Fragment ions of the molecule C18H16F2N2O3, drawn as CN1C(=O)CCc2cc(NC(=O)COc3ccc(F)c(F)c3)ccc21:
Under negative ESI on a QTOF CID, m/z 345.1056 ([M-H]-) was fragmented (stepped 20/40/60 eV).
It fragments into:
+++ above 30% of base peak | 129.015, 287.101, 345.107
++ 5-30% | 89.004, 169.011, 175.089, 176.073, 272.078
+ below 5% | 109.009, 160.065, 161.050, 243.074
